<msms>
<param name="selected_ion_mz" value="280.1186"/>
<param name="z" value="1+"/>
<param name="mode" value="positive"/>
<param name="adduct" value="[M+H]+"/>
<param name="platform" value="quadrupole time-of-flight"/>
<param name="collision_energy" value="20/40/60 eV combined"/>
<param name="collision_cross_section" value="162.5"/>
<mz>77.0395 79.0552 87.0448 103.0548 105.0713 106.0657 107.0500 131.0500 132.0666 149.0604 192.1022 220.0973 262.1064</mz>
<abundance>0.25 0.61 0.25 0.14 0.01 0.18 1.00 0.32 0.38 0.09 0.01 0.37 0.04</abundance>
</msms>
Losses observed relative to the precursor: C2H4O2 (acetic acid) to 220.0973. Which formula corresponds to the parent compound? C14H17NO5. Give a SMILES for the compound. O=C(O)CC(NC(=O)C1COCCO1)c1ccccc1.
